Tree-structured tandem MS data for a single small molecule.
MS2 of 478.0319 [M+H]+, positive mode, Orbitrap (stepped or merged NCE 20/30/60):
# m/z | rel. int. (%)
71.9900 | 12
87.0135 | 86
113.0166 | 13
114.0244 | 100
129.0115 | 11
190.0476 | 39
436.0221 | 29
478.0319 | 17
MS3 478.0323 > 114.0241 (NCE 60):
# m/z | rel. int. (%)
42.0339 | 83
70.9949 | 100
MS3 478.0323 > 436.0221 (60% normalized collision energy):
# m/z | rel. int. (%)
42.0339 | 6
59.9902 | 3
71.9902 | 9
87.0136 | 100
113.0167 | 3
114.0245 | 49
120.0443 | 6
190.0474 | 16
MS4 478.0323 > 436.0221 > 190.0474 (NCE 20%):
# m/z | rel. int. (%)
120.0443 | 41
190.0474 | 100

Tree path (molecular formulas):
C15H14F6N3O4S2+ -(C2H2O)-> C13H12F6N3O3S2+ -(C5H5F3N2O2S2)-> C8H7F3NO+
- Formula: C15H13F6N3O4S2
- Name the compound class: Sulfanilides
- Proposed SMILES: CC(=O)Nc1nc(C)c(S(=O)(=O)Nc2ccc(C(O)(C(F)(F)F)C(F)(F)F)cc2)s1
